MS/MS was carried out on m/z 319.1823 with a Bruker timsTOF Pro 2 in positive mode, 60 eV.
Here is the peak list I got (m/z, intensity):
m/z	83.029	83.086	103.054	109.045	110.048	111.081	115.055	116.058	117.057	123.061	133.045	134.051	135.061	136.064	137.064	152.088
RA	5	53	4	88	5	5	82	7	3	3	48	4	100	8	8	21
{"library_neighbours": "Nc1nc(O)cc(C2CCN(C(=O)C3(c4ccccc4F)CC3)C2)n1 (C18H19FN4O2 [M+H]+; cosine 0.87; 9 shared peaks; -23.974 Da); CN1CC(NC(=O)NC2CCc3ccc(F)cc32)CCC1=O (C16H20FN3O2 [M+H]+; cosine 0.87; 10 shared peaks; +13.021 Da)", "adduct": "[M+H]+", "candidate_formulas": "C13H26F4N2S (-0.8 ppm), C18H23FN2O2 (+2.1 ppm), C15H27ClF4 (+4.0 ppm), C11H20F2N8O (+6.9 ppm), C15H27FN2O2S (-8.5 ppm); 24 CHNOPSFCl formulas within 10 ppm", "formula": "C18H23FN2O2", "smiles": "O=C(CC1CCCC1)NCC(=O)NC1CC1c1ccc(F)cc1"}
